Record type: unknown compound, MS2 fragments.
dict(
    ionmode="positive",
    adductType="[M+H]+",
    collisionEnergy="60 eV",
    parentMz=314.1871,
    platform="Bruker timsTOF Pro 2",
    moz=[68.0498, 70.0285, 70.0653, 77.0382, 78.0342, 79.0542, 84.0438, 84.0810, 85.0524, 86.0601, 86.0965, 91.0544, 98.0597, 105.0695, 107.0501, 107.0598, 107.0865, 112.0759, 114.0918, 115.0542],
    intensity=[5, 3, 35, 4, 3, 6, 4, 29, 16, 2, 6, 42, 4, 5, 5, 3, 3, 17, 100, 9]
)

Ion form [M+H]+; neutral M computed as 314.1871 - 1.0073 = 313.1798.
Got 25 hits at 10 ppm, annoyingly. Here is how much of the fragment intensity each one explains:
C15H24FN3O3 -1.1 ppm, 97%
C18H23N3O2 +2.5 ppm, 100%
C11H20FN9O +7.5 ppm, 100%
Coverage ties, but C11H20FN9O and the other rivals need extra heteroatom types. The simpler C18H23N3O2 is right (+2.5 ppm; RDBE 9).
Explained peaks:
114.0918 C6H12NO+, loss of C12H12N2O
112.0759 C6H10NO+, loss of C12H14N2O
91.0544 C7H7+, loss of C11H17N3O2; benzyl/tropylium
84.0810 C5H10N+, loss of C13H14N2O2
70.0653 C4H8N+, loss of C14H16N2O2
Annotated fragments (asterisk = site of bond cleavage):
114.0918 *CCN1CCOCC1
112.0759 *CCN1CCOCC1
91.0544 *Cc1ccccc1*
Note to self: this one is c1ccc(NCc2ccccc2OCCN2CCOCC2)nc1, C18H23N3O2.
